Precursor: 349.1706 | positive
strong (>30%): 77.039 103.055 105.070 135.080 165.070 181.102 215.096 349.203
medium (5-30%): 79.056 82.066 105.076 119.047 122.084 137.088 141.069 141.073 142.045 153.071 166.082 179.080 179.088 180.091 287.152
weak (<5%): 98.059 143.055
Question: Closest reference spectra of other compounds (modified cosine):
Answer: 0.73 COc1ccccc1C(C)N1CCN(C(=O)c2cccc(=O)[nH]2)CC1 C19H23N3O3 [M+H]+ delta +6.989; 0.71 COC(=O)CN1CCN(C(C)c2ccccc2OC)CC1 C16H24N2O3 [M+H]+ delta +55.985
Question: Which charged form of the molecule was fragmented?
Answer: [M+H]+
Question: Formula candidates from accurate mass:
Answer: C14H22F6N2O (-0.9 ppm), C17H24N4O2S (+3.8 ppm), C21H26ClFO (-6.6 ppm); 53 CHNOPSFCl formulas within 10 ppm
Question: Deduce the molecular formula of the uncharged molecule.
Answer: C17H24N4O2S
Question: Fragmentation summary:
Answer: 215.096 C8H15N4OS+, 142.045 C5H8N3S+, 135.080 C9H11O+, 105.070 C8H9+, 103.055 C8H7+, 82.066 C5H8N+, 79.056 C6H7+, 77.039 C6H5+
Question: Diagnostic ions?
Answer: 77.039 = phenyl
Question: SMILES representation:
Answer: COCc1nsc(N2CCN(C(C)c3cccc(OC)c3)CC2)n1
Question: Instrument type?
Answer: Bruker timsTOF Pro 2
Question: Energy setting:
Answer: 20/40/60 eV combined
Question: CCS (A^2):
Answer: 186.9
